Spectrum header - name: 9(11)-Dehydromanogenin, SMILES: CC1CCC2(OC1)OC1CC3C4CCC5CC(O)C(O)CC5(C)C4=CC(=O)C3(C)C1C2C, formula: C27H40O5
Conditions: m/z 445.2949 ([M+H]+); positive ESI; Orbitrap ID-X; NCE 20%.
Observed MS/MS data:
> 30 % | 331.227	427.285	445.296
5–30 % | 409.274
